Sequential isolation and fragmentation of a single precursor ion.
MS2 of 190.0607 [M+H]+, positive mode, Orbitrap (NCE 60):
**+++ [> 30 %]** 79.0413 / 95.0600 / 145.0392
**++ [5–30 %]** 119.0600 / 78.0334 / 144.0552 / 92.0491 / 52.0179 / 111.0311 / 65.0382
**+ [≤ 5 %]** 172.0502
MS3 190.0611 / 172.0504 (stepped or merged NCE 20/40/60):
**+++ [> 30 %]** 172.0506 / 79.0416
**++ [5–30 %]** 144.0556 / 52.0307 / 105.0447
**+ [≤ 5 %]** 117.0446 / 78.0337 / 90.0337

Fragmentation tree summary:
C9H8N3O2+, minus H2O gives C9H6N3O+
Predicted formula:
C9H7N3O2
Structure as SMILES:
O=C(O)c1cnn(-c2ccncc2)c1
